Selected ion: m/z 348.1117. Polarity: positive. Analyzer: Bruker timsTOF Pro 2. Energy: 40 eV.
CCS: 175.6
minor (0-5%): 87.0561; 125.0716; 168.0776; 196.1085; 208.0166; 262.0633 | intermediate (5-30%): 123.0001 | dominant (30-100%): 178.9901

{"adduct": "[M+H]+", "candidate_formulas": "C8H20ClFN7O3P (+1.9 ppm), C17H18ClN3O3 (+2.2 ppm), C16H18N3O4P (+2.7 ppm), C9H19F2N5O5S (-8.9 ppm); 83 CHNOPSFCl formulas within 10 ppm", "formula": "C17H18ClN3O3", "name": "1-[1-(3-chloro-1-benzofuran-2-carbonyl)piperidin-4-yl]imidazolidin-2-one", "smiles": "O=C(c1oc2ccccc2c1Cl)N1CCC(N2CCNC2=O)CC1"}
